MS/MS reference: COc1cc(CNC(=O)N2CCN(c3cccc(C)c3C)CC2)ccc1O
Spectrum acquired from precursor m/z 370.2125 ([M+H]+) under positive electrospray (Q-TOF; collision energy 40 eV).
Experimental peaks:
191.1546 100 C12H19N2+
137.0600 41 C8H9O2+
148.1124 40 C10H14N+
217.1345 18 C13H17N2O+
133.0893 11 C9H11N+
189.1390 6 C12H17N2+
146.0970 5 C10H12N+
122.0367 4
132.0810 2 C9H10N+
Collision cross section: 186.1
